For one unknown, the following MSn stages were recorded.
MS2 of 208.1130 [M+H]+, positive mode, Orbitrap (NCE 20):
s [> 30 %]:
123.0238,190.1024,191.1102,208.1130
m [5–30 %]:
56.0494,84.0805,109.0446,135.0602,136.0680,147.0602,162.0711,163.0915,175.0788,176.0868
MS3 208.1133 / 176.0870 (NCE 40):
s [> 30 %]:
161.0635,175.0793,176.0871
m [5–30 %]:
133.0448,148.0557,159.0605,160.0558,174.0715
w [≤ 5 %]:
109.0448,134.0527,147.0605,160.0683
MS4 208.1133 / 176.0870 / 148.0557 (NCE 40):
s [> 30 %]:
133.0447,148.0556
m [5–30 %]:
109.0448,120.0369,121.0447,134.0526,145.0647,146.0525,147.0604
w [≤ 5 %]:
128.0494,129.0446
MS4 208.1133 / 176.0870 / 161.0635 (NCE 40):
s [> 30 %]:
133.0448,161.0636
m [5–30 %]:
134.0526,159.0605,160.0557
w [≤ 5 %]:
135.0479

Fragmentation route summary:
C12H15FNO+, minus CH4O gives C11H11FN+, minus C2H4 gives C9H7FN+
C12H15FNO+, minus CH4O gives C11H11FN+, minus CH3 gives C10H8FN+
What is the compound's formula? C12H14FNO. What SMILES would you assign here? CCC(=NO)C(C)=Cc1ccc(F)cc1.
